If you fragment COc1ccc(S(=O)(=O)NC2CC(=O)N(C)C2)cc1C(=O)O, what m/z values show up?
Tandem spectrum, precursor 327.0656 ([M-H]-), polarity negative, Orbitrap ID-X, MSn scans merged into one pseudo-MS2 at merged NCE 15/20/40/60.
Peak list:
64.9700 45 | 92.0506 54 | 122.0611 29 | 156.0125 85 | 177.0335 31 | 186.0228 100 | 253.0649 79 | 283.0753 57
